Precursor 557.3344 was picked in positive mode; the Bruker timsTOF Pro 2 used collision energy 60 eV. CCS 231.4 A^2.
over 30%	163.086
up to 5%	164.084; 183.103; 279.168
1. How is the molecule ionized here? [2M+H]+
2. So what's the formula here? C15H22N2O3
3. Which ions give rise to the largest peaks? 163.086 C9H11N2O+
4. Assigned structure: c12c(C(=O)OCC3CCCCO3)nc(C)n1CCCC2
